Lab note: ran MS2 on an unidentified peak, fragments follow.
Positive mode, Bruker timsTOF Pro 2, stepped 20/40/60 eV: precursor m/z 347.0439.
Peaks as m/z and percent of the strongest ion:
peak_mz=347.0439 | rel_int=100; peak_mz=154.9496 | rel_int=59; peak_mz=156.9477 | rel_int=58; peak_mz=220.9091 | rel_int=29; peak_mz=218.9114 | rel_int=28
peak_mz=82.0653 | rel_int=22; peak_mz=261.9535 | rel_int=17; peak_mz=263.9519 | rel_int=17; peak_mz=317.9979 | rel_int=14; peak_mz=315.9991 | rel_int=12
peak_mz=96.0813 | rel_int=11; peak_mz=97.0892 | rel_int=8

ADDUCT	[M+H]+
FORMULA	C13H19BrN2O2S
SMILES	CNCC1CCCN(S(=O)(=O)c2ccc(Br)cc2)C1
